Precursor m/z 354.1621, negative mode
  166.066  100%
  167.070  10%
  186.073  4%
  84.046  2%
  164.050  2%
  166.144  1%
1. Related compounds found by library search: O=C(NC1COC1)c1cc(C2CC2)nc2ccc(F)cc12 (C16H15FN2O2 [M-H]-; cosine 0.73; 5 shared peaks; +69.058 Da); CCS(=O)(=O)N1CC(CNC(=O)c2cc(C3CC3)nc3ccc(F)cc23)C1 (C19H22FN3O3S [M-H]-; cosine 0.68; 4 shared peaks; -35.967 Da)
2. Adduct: [M-H]-
3. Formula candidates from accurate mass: C20H22FN3O2 (-0.6 ppm), C17H26ClF4N (+1.1 ppm), C12H23F2N5O5 (+7.5 ppm), C15H28ClF2N3S (+9.4 ppm); 44 CHNOPSFCl formulas within 10 ppm
4. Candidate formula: C20H22FN3O2
5. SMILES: CC(CN1CCCC1=O)NC(=O)c1cc(C2CC2)nc2ccc(F)cc12
6. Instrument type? Bruker timsTOF Pro 2
7. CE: 60 eV
8. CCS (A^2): 190.9
